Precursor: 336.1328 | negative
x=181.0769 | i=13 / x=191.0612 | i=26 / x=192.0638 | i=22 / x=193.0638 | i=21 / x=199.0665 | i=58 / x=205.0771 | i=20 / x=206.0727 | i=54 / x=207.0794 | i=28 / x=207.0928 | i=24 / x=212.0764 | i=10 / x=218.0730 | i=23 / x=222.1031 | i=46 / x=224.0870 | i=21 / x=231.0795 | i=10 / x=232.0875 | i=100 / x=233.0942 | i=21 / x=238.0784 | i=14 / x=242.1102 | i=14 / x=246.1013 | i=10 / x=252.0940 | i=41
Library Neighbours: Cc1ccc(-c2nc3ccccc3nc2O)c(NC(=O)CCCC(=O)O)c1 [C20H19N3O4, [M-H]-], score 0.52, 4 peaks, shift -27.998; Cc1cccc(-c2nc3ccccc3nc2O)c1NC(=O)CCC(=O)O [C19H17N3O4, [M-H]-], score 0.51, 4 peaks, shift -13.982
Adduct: [M-H]-
Candidate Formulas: C17H18F3N3O (-0.4 ppm), C11H20FN5O6 (+0.9 ppm), C15H26ClFNO2P (+8.0 ppm); 49 CHNOPSFCl formulas within 10 ppm
Formula: C17H18F3N3O
Fragments: 252.0940 C15H11FN3-, 222.1031 C14H12N3-, 218.0730 C11H9FN3O-
Smiles: c1(C)cc(C)n(-c2ccc(NC(=O)C3(C)CC(F)(F)C3)cc2F)n1
Instrument: Bruker timsTOF Pro 2
Collision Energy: 60 eV
Ccs: 184.0
